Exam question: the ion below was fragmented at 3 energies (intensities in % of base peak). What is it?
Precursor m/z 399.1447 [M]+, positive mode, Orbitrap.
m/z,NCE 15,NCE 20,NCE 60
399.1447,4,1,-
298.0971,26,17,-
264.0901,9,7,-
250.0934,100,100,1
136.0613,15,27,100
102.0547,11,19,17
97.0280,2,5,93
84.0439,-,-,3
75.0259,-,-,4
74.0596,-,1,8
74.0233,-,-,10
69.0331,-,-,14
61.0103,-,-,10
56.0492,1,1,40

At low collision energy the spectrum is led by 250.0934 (C10H12N5O3+); at high energy, 136.0613 (C5H6N5+) takes over.
Q: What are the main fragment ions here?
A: 298.0971 C11H16N5O3S+, 250.0934 C10H12N5O3+, 136.0613 C5H6N5+, 102.0547 C4H8NO2+, 97.0280 C5H5O2+, 69.0331 C4H5O+, 56.0492 C3H6N+
Q: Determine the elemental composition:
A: C15H23N6O5S+
Q: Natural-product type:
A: Carbohydrates / Nucleosides
Q: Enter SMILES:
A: C[S+](CCC(N)C(=O)O)CC1OC(n2cnc3c(N)ncnc32)C(O)C1O
Q: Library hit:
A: S-adenosyl-L-methionine
Q: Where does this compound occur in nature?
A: Homo sapiens, Arabidopsis thaliana
